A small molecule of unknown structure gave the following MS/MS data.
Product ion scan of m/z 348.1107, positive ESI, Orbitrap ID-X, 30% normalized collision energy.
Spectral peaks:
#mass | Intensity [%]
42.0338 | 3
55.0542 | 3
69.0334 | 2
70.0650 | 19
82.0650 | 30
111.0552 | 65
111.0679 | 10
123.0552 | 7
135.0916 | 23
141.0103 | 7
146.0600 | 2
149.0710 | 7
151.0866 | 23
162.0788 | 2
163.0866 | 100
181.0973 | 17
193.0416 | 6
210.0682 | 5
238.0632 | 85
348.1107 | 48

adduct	[M+H]+
neutral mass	347.1037
precursor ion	C17H19ClN3O3+
fragments	238.0632 C12H13ClNO2+, 163.0866 C9H11N2O+, 151.0866 C8H11N2O+, 135.0916 C8H11N2+, 111.0679 C6H9NO+, 111.0552 C5H7N2O+, 82.0650 C5H8N+, 70.0650 C4H8N+
formula	C17H18ClN3O3
rdbe	10
groups	amide, benzene ring, aryl chloride
smiles	Cc1ccc(=O)n(CC2CN(C(=O)COc3cccc(Cl)c3)C2)n1
